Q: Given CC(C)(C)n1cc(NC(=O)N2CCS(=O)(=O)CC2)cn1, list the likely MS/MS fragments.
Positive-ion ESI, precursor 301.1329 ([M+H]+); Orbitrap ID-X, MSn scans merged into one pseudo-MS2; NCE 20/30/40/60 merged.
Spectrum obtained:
+++ (30-100%) | 136.0425 [C4H10NO2S+] 245.0703 [C8H13N4O3S+] 110.0347 [C4H4N3O+]
++ (5-30%) | 56.0494 [C3H6N+] 55.0290 [C2H3N2+] 57.0697 [C4H9+] 78.9848 [CH3O2S+] 301.1330 [C12H21N4O3S+]
